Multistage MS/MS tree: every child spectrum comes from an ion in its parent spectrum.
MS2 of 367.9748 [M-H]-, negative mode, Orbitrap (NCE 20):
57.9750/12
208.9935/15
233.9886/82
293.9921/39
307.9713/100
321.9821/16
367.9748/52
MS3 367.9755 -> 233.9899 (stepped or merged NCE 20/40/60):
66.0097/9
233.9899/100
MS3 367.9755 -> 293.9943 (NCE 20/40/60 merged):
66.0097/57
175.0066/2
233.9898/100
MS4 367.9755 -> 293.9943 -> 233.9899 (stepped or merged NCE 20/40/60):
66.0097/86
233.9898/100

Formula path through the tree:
C14H11ClN3OS3- -(C2H2OS)-> C12H9ClN3S2- -(C2H4S)-> C10H5ClN3S-
Molecular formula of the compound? C14H12ClN3OS3. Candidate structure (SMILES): O=C(CSC1=NCCS1)Nc1nc(-c2ccc(Cl)cc2)cs1.
